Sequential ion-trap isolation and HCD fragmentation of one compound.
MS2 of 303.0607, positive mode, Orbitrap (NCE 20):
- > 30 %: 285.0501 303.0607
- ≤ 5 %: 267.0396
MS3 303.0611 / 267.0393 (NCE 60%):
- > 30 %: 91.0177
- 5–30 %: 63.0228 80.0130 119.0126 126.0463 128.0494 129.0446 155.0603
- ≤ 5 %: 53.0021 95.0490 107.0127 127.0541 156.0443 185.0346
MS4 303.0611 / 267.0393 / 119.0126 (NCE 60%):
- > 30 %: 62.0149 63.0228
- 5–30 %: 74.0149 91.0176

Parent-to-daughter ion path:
C14H11N2O6+, minus H4O2 gives C14H7N2O4+, minus C7H4N2O2 gives C7H3O2+
ADDUCT	[M+H]+
FORMULA	C14H10N2O6
CLASS	Azobenzenes
SMILES	O=C(O)c1cc(N=Nc2ccc(O)c(C(=O)O)c2)ccc1O
NAME	Olsalazine
